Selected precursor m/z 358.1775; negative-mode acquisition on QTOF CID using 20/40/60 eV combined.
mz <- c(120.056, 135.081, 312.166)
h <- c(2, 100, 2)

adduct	[M+HCOO]-
formula	C18H23N3O2
smiles	CC(C)c1ccccc1OCCNC(=O)NCc1cccnc1
